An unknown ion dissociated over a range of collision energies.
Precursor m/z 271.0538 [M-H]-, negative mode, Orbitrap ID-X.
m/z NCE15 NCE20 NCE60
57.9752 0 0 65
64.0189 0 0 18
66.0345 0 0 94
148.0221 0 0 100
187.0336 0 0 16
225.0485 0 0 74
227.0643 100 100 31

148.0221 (C8H6NS-) becomes the base peak at high energy, while 227.0643 (C13H11N2S-) holds that role at low energy.
Q: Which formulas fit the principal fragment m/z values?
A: 227.0643 C13H11N2S-; 225.0485 C13H9N2S-; 148.0221 C8H6NS-; 66.0345 C4H4N-; 64.0189 C4H2N-
Q: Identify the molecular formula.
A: C14H12N2O2S
Q: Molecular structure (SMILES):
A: Cc1cc(C)c2c(-n3cccc3)c(C(=O)O)sc2n1
Q: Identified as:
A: 4,6-dimethyl-3-(1H-pyrrol-1-yl)thieno[2,3-b]pyridine-2-carboxylic acid
